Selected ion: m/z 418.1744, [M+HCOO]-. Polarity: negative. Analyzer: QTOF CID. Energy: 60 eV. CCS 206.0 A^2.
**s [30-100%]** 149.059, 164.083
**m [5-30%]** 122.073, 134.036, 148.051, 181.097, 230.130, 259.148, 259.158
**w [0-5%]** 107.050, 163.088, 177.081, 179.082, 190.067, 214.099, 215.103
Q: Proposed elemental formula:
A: C18H23N5O4
Q: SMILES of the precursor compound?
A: O=C1CN(C(=O)Nc2ccc(N(C)C(C)=O)nc2)C2(CCCCC2)C(=O)N1
